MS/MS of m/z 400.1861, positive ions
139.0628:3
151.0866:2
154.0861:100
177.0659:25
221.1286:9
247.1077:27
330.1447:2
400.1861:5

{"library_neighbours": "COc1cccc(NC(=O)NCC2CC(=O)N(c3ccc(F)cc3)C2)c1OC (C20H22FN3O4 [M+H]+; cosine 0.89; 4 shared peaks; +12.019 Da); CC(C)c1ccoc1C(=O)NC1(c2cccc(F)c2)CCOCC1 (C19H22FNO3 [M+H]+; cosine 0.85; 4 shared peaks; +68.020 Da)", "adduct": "[M+H]+", "candidate_formulas": "C21H25N3O5 (-1.5 ppm), C12H24F3N9OS (+2.9 ppm), C20H28F2NO3P (+3.3 ppm); 43 CHNOPSFCl formulas within 5 ppm", "formula": "C21H25N3O5", "fragments": "247.1077 C13H15N2O3+; 221.1286 C12H17N2O2+; 177.0659 C9H9N2O2+; 154.0861 C8H12NO2+", "smiles": "COc1cccc(NC(=O)Nc2ccc3c(c2)N(C)C(=O)C(C)(C)CO3)c1OC", "instrument": "Orbitrap ID-X", "collision_energy": "NCE 20"}
